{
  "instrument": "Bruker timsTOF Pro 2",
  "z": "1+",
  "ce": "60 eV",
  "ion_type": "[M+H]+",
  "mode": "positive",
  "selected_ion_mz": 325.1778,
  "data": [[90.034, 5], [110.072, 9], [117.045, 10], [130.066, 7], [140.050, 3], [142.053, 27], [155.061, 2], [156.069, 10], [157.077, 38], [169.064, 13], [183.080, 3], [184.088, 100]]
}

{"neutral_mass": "324.1699", "precursor_ion": "C17H21N6O+", "fragments": "184.088 C11H10N3+, 157.077 C10H9N2+, 156.069 C10H8N2+, 142.053 C9H6N2+, 117.045 C7H5N2+", "formula": "C17H20N6O", "rdbe": "11", "groups": "methoxy, nitrile, pyridine, pyrrolidine", "smiles": "COC1CC(c2nnc3n2CCC3)N(c2ccc(C)c(C#N)n2)C1"}
